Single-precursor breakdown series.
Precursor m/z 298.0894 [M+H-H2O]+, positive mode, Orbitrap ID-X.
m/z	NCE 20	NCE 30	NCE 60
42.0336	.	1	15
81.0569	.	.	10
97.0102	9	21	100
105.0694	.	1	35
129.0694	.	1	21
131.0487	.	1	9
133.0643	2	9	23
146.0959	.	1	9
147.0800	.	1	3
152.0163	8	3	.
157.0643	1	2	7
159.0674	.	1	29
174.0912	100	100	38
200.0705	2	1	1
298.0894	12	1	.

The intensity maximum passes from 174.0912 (C11H12NO+) at low energy to 97.0102 (C5H5S+) at high energy.
formula	C17H17NO3S
smiles	CC(O)(CNC(=O)Cc1ccsc1)c1cc2ccccc2o1
